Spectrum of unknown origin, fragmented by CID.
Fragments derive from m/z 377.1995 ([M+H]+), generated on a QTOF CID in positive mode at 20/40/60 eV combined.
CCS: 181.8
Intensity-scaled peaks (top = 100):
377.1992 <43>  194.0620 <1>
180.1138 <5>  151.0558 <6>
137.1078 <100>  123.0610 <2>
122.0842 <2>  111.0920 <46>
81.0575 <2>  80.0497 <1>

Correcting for [M+H]+, the parent compound comes out at 377.1995 - 1.0073 = 376.1922 Da.
Formula: C19H25FN4O3, +3.1 ppm, RDBE 9 (one of 67 candidates at 10 ppm).
Interpreting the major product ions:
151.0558 C9H8FO+, loss of C10H18N4O2
137.1078 C8H13N2+, loss of C11H13FN2O3
111.0920 C6H11N2+, loss of C13H15FN2O3
The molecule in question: 1-[2-(6-fluoro-2,4-dihydro-1,3-benzodioxin-8-yl)ethyl]-3-[1-(1,3,5-trimethyl-1H-pyrazol-4-yl)ethyl]urea (C19H25FN4O3), SMILES Cc1nn(C)c(C)c1C(C)NC(=O)NCCc1cc(F)cc2c1OCOC2.
